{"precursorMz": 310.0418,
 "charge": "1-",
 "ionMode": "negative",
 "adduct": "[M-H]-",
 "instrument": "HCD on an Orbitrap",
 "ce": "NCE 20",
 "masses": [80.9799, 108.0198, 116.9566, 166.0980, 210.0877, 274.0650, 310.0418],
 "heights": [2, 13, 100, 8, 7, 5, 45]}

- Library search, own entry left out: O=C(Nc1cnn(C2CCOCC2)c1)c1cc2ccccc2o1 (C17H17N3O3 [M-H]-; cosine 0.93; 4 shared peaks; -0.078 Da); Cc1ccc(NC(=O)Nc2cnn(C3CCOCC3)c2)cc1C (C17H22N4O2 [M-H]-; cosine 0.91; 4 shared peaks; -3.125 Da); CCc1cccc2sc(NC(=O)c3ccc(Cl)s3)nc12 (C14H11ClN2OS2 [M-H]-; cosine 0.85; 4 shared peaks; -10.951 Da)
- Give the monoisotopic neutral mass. 311.0495
- Which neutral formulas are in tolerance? C9H4F3N9O (0.0 ppm), C7H15F2NO8S (+1.4 ppm), C13H14ClN3O2S (-1.4 ppm), C9H17Cl2F2NO4 (-3.8 ppm); 36 CHNOPSFCl formulas within 5 ppm
- What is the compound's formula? C13H14ClN3O2S
- Fragmentation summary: 274.0650 C13H12N3O2S-; 166.0980 C8H12N3O-; 116.9566 C4H2ClS-; 108.0198 C4H2N3O-
- Detected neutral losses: ClH (hydrogen chloride) to 274.0650
- Does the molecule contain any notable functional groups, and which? amide, thiophene, pyrazole, aryl chloride
- Top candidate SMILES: O=C(Nc1cnn(CC2CCCO2)c1)c1ccc(Cl)s1
